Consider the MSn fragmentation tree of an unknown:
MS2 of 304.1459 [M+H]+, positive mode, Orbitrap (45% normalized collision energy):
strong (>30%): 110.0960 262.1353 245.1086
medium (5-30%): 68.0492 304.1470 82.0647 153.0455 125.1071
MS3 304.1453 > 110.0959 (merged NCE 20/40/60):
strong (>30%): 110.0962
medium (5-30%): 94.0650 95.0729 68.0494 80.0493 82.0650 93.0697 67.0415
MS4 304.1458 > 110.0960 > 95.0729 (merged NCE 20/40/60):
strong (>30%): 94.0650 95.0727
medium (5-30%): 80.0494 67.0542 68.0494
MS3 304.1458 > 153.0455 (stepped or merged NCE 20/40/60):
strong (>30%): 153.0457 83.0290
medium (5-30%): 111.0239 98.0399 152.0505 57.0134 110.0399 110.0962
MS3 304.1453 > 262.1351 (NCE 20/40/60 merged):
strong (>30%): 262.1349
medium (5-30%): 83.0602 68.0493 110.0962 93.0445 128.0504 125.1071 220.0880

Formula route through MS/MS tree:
C16H19FN3O2+ -(C9H7FN2O2)-> C7H12N+ -(CH3)-> C6H9N+
C16H19FN3O2+ -(C9H13NO)-> C7H6FN2O+
C16H19FN3O2+ -(C2H2O)-> C14H17FN3O+
{"formula": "C16H18FN3O2", "smiles": "CC(=O)N1CC2CC(C)N(c3nc4ccc(F)cc4o3)C2C1"}
